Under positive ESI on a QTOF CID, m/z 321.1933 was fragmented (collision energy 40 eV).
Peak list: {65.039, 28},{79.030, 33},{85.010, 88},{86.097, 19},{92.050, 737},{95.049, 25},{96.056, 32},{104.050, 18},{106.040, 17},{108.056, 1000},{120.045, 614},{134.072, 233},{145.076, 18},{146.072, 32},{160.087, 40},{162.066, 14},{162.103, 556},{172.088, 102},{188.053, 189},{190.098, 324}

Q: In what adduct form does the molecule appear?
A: [M+H]+
Q: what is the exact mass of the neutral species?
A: 320.1848
Q: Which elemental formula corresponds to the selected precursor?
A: C16H25N4O3+
Q: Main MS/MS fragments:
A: 120.045 C7H6NO+, 108.056 C5H6N3+, 92.050 C6H6N+
Q: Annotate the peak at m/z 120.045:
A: C7H6NO+
Q: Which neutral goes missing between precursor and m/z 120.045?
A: C9H19N3O2
Q: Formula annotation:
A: C16H24N4O3
Q: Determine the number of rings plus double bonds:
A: 7
Q: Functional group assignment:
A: carboxylic acid; amide; piperidine
Q: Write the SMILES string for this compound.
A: CC(C)CC(NC(=O)C1CCN(c2cnccn2)CC1)C(=O)O
